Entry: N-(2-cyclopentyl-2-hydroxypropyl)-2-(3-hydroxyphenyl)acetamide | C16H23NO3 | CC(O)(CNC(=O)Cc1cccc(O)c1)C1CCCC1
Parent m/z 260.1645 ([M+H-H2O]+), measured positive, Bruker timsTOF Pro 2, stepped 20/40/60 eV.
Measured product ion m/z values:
short [up to 5%] at m/z 81.071.
medium [5 to 30%] at m/z 67.055	77.039	79.055	126.128	135.044	136.076	164.071.
tall [over 30%] at m/z 107.049	109.101	152.071	260.165.
